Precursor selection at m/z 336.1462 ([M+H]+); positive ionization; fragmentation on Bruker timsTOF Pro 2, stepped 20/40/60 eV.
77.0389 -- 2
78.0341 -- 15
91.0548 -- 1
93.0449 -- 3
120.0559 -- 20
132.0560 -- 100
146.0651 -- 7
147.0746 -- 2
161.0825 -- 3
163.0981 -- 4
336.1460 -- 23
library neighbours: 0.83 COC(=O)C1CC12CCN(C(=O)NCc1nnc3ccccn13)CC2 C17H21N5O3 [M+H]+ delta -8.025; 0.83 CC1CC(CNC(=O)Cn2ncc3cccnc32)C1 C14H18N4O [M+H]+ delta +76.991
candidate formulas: C18H17N5O2 (+2.1 ppm), C16H22N3O3P (-2.8 ppm), C13H25F4NS2 (+7.4 ppm), C11H22FN7S2 (+8.1 ppm); 50 CHNOPSFCl formulas within 10 ppm
formula: C18H17N5O2
smiles: CC(Oc1ccccc1C#N)C(=O)N(C)Cc1nnc2ccccn12
name: 2-(2-cyanophenoxy)-N-methyl-N-({[1,2,4]triazolo[4,3-a]pyridin-3-yl}methyl)propanamide
